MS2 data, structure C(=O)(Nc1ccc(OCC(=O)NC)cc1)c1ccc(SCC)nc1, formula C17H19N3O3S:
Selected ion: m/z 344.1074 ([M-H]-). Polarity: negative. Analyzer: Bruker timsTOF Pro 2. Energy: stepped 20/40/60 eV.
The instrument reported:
134.024 11 C7H4NO2-
135.002 8 C6H3N2S-
215.028 10 C11H7N2OS-
243.023 50 C12H7N2O2S-
272.062 100 C14H12N2O2S-
344.108 19 C17H18N3O3S-
CCS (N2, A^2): 207.2
